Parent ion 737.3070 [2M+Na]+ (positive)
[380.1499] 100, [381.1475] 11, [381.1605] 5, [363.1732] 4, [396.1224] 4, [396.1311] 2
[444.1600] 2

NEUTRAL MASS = 357.1601
FORMULA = C18H20FN5O2
INSTRUMENT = Bruker timsTOF Pro 2
COLLISION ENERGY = 20 eV
CCS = 266.5
